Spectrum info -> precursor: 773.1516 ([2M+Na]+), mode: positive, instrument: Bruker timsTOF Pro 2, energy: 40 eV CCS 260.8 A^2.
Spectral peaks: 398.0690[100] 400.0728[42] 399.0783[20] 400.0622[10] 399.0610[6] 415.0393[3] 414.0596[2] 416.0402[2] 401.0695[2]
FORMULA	C18H18ClN3O2S
